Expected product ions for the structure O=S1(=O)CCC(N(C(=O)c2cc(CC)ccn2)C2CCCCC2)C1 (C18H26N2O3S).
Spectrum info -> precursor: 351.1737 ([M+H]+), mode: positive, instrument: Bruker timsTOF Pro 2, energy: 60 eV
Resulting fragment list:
strong (>30%): 106.066 [C7H8N+]
medium (5-30%): 77.039 [C6H5+] 79.055 [C6H7+] 133.076 [C8H9N2+] 175.087 [C10H11N2O+]
weak (<5%): 118.053 [C7H6N2+] 124.076 [C7H10NO+] 147.092 [C9H11N2+]
